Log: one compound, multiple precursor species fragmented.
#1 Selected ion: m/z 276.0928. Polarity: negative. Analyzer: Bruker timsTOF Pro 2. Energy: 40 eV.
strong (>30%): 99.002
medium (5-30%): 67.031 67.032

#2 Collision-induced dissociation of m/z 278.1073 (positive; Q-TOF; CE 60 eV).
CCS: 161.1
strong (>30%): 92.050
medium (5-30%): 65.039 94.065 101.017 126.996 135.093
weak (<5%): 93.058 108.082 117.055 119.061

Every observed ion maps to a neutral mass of 277.1001 from 276.0928 as [M-H]-; 277.1000 from 278.1073 as [M+H]+.
Formula	C12H15N5OS
Fragments	from the [M+H]+ precursor, 135.093 C8H11N2+; 126.996 C4H3N2OS+; 101.017 C3H5N2S+; 94.065 C6H8N+; 92.050 C6H6N+
Smiles	n1ccsc1NC(=O)NCc1cccnc1N(C)C
